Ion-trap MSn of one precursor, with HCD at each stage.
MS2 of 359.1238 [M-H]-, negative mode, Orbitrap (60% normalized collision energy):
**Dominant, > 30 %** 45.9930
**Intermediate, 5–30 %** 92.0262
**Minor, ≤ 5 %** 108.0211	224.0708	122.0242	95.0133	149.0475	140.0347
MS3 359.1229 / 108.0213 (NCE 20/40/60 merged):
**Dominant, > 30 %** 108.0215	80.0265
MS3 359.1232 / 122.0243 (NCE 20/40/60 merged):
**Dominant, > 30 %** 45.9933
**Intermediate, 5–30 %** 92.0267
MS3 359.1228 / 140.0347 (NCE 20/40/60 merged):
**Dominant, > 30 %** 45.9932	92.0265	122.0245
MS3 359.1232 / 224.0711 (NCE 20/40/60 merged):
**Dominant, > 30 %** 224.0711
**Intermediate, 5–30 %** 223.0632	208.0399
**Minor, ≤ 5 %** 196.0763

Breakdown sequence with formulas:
C18H19N2O6-, minus C12H15N2O4 gives C6H4O2-
C18H19N2O6-, minus C12H15NO4 gives C6H4NO2-
C18H19N2O6-, minus C4H9NO4 gives C14H10NO2-
Formula: C18H20N2O6
Class: Pyridines and derivatives / Hydropyridines
Smiles: CCOC(=O)C1=C(C)NC(C)=C(C(=O)OC)C1c1cccc([N+](=O)[O-])c1
Name: nitrendipine
